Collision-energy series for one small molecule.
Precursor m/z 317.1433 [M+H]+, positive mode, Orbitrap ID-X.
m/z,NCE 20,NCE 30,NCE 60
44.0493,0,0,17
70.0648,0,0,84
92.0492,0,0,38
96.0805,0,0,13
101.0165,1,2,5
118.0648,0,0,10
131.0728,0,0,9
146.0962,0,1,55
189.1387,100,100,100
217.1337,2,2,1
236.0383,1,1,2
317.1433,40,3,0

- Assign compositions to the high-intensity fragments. 189.1387 C12H17N2+; 146.0962 C10H12N+; 118.0648 C8H8N+; 96.0805 C6H10N+; 92.0492 C6H6N+; 70.0648 C4H8N+; 44.0493 C2H6N+
- Formula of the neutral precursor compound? C16H20N4OS
- Structural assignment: c1csc(NC(=O)CN2CCC(Cc3cccnc3)CC2)n1
